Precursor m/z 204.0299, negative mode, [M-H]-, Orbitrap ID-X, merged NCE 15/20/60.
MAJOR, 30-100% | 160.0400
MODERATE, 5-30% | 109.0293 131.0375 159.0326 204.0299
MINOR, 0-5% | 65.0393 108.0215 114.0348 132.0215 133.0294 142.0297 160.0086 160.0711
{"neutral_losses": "CO2 (carbon dioxide) to 160.0400", "formula": "C10H7NO4", "name": "AG 30", "smiles": "c1cc(C=C(C#N)C(=O)O)cc(O)c1O"}
